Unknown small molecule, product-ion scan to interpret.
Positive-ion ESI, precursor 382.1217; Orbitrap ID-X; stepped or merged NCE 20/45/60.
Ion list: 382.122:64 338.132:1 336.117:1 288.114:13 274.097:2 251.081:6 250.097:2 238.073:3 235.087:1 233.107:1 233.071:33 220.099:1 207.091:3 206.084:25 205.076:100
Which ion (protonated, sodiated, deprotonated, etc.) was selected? [M+H]+. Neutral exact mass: 381.1147. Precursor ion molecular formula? C20H20N3O3S+. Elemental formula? C20H19N3O3S. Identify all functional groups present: carboxylic acid, amide, thioether, benzene ring, pyridine. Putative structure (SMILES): CSCCC(NC(=O)c1cc(-c2ccccn2)nc2ccccc12)C(=O)O.
